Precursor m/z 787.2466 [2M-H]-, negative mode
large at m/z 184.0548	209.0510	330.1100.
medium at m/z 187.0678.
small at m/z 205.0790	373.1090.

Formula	C18H20F2N4O2S
Rdbe	10
Name	3-[1-(2,6-difluorophenyl)cyclobutyl]-1-[5-(oxan-4-yl)-1,3,4-thiadiazol-2-yl]urea
Smiles	O=C(Nc1nnc(C2CCOCC2)s1)NC1(c2c(F)cccc2F)CCC1
Instrument	Bruker timsTOF Pro 2
Collision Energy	60 eV
Ccs	287.2
